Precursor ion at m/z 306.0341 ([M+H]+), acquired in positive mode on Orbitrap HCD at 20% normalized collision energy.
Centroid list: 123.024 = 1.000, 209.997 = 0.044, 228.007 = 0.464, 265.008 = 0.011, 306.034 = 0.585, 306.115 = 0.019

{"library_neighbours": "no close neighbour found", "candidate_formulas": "C13H8FN3O3S (-0.7 ppm), C9H7N9S2 (+0.8 ppm), C16H4F5N (+1.4 ppm); 33 CHNOPSFCl formulas within 5 ppm", "formula": "C13H8FN3O3S", "precursor_ion": "C13H9FN3O3S+", "fragments": "209.997 C7H4N3O3S+", "groups": "benzene ring; thiazole; aryl fluoride", "smiles": "Cc1nnc2sc(=C(O)c3ccc(F)cc3)c(=O)n2c1=O"}
